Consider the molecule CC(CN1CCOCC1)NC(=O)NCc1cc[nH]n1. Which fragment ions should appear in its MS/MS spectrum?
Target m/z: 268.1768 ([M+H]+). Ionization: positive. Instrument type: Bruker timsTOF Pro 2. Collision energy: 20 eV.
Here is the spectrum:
tall: 171.1135 / 181.1093
medium: 98.0718 / 128.1078 / 145.1342 / 268.1779
short: 81.0450
